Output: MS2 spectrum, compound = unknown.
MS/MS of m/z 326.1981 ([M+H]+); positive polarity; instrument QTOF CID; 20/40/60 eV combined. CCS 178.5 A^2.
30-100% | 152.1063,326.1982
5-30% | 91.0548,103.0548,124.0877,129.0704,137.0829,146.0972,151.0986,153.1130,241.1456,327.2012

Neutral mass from [M+H]+: 326.1981 - 1.0073 = 325.1908 Da.
Candidate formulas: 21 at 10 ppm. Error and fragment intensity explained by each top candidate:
C18H23N5O +1.7 ppm, 88%
C15H24FN5O2 -1.8 ppm, 83%
C16H28N3O2P -3.4 ppm, 52%
C17H28ClN3O -3.9 ppm, 46%
C15H27N5OS -8.6 ppm, 83%
Since C18H23N5O explains more fragment intensity than any rival, it was chosen (+1.7 ppm, RDBE 10).
My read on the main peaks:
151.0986 C7H11N4+, loss of C11H13NO
146.0972 C10H12N+, loss of C8H12N4O
137.0829 C6H9N4+, loss of C12H15NO
124.0877 C6H10N3+, loss of C12H14N2O
91.0548 C7H7+, loss of C11H17N5O; benzyl/tropylium
We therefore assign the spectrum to CCc1nnc2n1CCN(C(C(=O)NC1CC1)c1ccccc1)C2, a compound of formula C18H23N5O.
